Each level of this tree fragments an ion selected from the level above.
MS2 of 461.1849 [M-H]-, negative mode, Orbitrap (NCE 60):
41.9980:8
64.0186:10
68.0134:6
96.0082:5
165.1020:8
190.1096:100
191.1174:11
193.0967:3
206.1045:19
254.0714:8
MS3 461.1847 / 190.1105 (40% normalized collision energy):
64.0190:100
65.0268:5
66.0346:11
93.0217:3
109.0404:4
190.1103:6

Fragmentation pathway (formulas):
C22H29N4O5S-, minus C11H15N2O4S gives C11H14N2O-
FORMULA: C22H30N4O5S
SMILES: O=C(NCc1ccco1)C1CCCN(S(=O)(=O)c2c[nH]c(C(=O)N3CCCCCC3)c2)C1
NAME: 1-{[5-(AZEPANE-1-CARBONYL)-1H-PYRROL-3-YL]SULFONYL}-N-[(FURAN-2-YL)METHYL]PIPERIDINE-3-CARBOXAMIDE
